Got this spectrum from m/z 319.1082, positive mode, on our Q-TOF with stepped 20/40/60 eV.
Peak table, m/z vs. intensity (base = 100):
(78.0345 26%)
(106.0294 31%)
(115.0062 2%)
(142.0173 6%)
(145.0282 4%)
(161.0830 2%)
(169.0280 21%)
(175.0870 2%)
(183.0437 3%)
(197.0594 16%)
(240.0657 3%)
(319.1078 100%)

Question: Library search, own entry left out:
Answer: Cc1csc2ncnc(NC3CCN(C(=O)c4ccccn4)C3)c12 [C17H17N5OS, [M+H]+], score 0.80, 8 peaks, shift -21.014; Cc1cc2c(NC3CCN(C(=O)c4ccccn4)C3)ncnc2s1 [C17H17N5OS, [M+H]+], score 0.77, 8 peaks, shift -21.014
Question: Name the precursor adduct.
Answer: [M+H]+
Question: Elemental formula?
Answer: C14H15ClN6O
Question: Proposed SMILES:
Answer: C1(Nc2ncnc(N)c2Cl)CCN(C(=O)c2cccnc2)C1
